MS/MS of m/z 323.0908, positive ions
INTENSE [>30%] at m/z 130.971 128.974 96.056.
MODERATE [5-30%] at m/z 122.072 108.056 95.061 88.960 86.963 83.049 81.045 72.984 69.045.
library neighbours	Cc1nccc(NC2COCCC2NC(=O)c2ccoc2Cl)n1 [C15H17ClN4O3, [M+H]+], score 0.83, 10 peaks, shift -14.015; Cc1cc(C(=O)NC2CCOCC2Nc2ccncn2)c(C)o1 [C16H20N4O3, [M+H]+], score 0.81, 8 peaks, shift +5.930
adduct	[M+H]+
candidate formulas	C14H15ClN4O3 (+0.8 ppm), C10H19ClF3N2O2P (+3.2 ppm), C9H15FN6O4S (-7.5 ppm); 86 CHNOPSFCl formulas within 10 ppm
formula	C14H15ClN4O3
fragments	128.974 C5H2ClO2+, 108.056 C5H6N3+, 96.056 C4H6N3+
groups	amide; furan; pyrimidine; aryl chloride
smiles	O=C(NC1CCOCC1Nc1ccncn1)c1ccoc1Cl
name	2-chloro-N-[(3S,4S)-3-[(pyrimidin-4-yl)amino]oxan-4-yl]furan-3-carboxamide
instrument	Bruker timsTOF Pro 2
collision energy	60 eV
ccs	173.9
